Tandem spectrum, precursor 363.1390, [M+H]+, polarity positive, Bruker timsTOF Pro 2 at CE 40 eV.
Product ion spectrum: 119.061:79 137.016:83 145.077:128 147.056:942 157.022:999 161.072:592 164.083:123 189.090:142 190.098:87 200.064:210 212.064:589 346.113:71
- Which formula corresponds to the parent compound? C18H20ClFN4O
- Structure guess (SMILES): C1CN(c2ncccc2C(N)=O)CCN1CCc1c(F)cccc1Cl
- Can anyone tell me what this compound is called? 2-{4-[2-(2-chloro-6-fluorophenyl)ethyl]piperazin-1-yl}pyridine-3-carboxamide
